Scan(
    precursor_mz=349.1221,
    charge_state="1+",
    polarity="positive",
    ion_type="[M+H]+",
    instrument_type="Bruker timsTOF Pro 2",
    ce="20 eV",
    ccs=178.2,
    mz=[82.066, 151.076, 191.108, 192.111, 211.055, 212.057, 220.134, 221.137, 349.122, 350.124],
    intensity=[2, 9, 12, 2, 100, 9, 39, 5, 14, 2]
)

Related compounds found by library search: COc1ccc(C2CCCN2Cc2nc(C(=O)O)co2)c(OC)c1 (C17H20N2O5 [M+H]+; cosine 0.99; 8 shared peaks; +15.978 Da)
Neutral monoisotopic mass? 348.1144
What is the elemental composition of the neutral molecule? C17H20N2O4S
Compound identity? 2-{[2-(2,4-dimethoxyphenyl)pyrrolidin-1-yl]methyl}-1,3-thiazole-4-carboxylic acid
Q: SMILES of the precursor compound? COc1ccc(C2CCCN2Cc2nc(C(=O)O)cs2)c(OC)c1
